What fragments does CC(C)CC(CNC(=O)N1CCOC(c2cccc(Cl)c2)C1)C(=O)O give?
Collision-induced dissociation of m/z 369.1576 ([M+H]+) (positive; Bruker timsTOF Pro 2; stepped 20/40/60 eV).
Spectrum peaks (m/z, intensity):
- > 30 %: 351.148 / 224.048
- 5–30 %: 369.159 / 253.075 / 198.069
- ≤ 5 %: 206.038 / 180.058 / 162.011 / 128.108 / 125.016 / 72.046 / 70.030
Ion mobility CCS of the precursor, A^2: 190.2
